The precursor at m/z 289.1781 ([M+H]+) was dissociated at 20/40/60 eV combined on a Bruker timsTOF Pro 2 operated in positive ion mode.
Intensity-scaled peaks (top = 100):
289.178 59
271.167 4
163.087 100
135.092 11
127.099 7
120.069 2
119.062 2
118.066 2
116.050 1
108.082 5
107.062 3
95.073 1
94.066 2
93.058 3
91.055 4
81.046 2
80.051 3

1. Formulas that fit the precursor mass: C13H24F4O2 (-1.5 ppm), C14H20N6O (+3.3 ppm), C16H26F2S (-5.2 ppm), C18H24O3 (-6.0 ppm), C9H20F4N6 (+7.9 ppm); 15 CHNOPSFCl formulas within 10 ppm
2. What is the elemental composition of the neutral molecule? C14H20N6O
3. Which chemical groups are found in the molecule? amide, pyrazole
4. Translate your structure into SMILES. CC(C)c1nnc(NC(=O)c2n[nH]c3c2CCCCC3)[nH]1
